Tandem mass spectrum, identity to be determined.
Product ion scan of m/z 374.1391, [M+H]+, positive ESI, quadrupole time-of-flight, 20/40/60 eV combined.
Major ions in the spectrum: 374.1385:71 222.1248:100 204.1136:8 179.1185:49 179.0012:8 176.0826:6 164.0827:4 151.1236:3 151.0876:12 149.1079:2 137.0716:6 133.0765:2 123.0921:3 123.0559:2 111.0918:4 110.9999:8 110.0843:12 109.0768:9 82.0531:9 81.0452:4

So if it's [M+H]+, the molecule itself is 374.1391 - 1.0073 = 373.1318 Da.
10 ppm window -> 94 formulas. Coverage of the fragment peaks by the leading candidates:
C15H21ClFN5O3 +0.3 ppm, 100%
C13H17F2N7O4 +2.2 ppm, 100%
C18H20ClN5O2 +3.4 ppm, 100%
C17H20N5O3P +3.9 ppm, 100%
On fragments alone C18H20ClN5O2 and C13H17F2N7O4 are a draw. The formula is C18H20ClN5O2 (+3.4 ppm, RDBE 11).
Candidate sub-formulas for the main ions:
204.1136 C11H14N3O+, loss of C7H7ClN2O
179.1185 C10H15N2O+, loss of C8H6ClN3O
110.0843 C6H10N2+, loss of C12H11ClN3O2
109.0768 C6H9N2+, loss of C12H12ClN3O2
82.0531 C4H6N2+, loss of C14H15ClN3O2
Pieces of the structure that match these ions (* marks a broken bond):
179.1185 *C1CCCOC1c1nccn1CC
110.0843 *C(*)c1nccn1CC
109.0768 *C(*)c1nccn1CC
82.0531 *Cn1ccnc1*
This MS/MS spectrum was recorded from CCn1ccnc1C1OCCCC1Nc1nc(-c2cccc(Cl)c2)no1, which has the formula C18H20ClN5O2.
